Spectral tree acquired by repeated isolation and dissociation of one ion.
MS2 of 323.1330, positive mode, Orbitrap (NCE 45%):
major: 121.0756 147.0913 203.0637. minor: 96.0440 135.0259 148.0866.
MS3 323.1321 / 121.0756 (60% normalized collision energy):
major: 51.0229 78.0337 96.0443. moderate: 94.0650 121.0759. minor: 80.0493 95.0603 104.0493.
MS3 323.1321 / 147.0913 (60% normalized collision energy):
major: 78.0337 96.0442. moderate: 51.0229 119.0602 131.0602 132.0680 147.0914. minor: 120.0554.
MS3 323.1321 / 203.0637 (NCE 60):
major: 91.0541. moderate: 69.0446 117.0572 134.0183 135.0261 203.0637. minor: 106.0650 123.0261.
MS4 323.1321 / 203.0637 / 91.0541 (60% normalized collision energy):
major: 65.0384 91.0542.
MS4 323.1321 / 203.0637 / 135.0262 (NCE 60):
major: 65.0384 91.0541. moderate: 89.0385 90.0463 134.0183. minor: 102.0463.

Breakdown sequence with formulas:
C18H19N4S+, minus C11H10N2S gives C7H9N2+
C18H19N4S+, minus C9H8N2S gives C9H11N2+
C18H19N4S+, minus C7H8N2 gives C11H11N2S+
adduct: [M+H]+
formula: C18H18N4S
smiles: c1ccc(-c2csc(N3CCN(c4ccccn4)CC3)n2)cc1
